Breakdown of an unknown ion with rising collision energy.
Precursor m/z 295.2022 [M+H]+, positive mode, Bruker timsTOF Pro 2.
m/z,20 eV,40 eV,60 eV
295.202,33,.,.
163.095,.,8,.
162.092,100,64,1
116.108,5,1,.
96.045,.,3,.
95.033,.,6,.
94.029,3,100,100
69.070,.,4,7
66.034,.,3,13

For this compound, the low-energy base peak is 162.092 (C10H12NO+) and the high-energy base peak is 94.029 (C5H4NO+).
Fragment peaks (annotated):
162.092 C10H12NO+, 94.029 C5H4NO+, 66.034 C4H4N+
So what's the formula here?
C16H26N2O3
Structure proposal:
CN(CC(C)(CO)CO)C(=O)c1cccn1C1CCCC1
Which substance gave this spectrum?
1-cyclopentyl-N-[3-hydroxy-2-(hydroxymethyl)-2-methylpropyl]-N-methyl-1H-pyrrole-2-carboxamide
